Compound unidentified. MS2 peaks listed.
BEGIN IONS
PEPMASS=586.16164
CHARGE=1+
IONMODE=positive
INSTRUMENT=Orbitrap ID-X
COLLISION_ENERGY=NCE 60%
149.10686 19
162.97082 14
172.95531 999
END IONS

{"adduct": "[M+NH4]+", "formula": "C28H26Cl2N4O5", "smiles": "COC(=O)C(Cc1ccc(-n2c(=O)c3cc(N(C)C)ccc3n(C)c2=O)cc1)NC(=O)c1c(Cl)cccc1Cl", "name": "Carotegrast methyl"}
